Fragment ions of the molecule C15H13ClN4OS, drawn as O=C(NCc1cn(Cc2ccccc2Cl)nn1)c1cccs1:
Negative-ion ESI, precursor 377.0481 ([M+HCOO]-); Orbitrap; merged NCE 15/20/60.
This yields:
- + 0-5%: 82.9955 [C4H3S-]
- ++ 5-30%: 41.9980 [CNO-],126.0014 [C5H4NOS-],331.0426 [C15H12ClN4OS-]
- +++ 30-100%: 44.9977
